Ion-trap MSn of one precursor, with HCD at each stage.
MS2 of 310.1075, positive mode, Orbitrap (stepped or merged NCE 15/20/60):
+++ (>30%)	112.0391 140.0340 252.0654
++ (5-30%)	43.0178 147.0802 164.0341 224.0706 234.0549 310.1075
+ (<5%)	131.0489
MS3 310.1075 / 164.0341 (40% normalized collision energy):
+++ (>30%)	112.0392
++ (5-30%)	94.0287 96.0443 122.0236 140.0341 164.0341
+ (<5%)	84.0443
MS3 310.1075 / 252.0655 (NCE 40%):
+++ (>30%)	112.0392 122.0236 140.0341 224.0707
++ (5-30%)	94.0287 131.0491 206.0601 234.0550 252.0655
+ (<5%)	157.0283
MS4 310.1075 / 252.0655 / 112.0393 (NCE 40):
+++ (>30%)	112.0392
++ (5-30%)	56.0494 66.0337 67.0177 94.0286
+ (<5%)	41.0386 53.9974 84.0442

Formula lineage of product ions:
C18H16NO4+, minus C10H10O gives C8H6NO3+
C18H16NO4+, minus C3H6O gives C15H10NO3+
Adduct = [M+H]+
Formula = C18H15NO4
Smiles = CC(=O)CC(c1ccccc1)c1c(O)c2ncccc2oc1=O
